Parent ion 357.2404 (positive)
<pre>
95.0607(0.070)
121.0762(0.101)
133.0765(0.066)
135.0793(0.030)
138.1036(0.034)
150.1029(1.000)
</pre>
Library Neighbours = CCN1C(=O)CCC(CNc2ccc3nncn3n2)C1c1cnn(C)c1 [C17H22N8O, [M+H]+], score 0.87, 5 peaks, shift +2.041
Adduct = [M+H]+
Candidate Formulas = C19H28N6O (+1.9 ppm), C18H33ClN4O (-3.3 ppm), C18H32N2O5 (+5.6 ppm); 27 CHNOPSFCl formulas within 10 ppm
Formula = C19H28N6O
Rdbe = 9
Groups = lactam, pyrazole, pyrimidine
Smiles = CCc1nc(C)cc(NCC2CCC(=O)N(CC)C2c2cnn(C)c2)n1
Name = (5R,6S)-1-ethyl-5-{[(2-ethyl-6-methylpyrimidin-4-yl)amino]methyl}-6-(1-methyl-1H-pyrazol-4-yl)piperidin-2-one
Instrument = Bruker timsTOF Pro 2
Collision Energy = 60 eV
Ccs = 193.0
